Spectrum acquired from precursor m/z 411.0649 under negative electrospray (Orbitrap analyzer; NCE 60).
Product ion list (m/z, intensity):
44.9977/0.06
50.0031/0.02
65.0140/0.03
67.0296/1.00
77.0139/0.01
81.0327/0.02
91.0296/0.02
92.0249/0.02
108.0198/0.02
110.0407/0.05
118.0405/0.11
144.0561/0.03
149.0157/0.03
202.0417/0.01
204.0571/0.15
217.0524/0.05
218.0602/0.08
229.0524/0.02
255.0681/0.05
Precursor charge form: [M-H]-. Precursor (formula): C20H13ClFN4O3-. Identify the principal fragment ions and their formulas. 118.0405 C6H4N3-, 110.0407 C6H5FN-, 67.0296 C3H3N2-, 65.0140 C3HN2-, 44.9977 CHO2-. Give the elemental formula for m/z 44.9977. CHO2-. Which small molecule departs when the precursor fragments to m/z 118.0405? C14H9ClFNO3. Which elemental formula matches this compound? C20H14ClFN4O3. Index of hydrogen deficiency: 15. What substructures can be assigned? carboxylic acid; amide; aniline nitrogen; benzene ring; pyrazole; aryl fluoride; aryl chloride. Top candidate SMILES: O=C(O)C1=CC(c2ccc(Cl)cc2)n2ncc(C(=O)Nc3ccc(F)cc3)c2N1. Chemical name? 7-(4-CHLOROPHENYL)-3-[(4-FLUOROPHENYL)CARBAMOYL]-4H,7H-PYRAZOLO[1,5-A]PYRIMIDINE-5-CARBOXYLIC ACID.
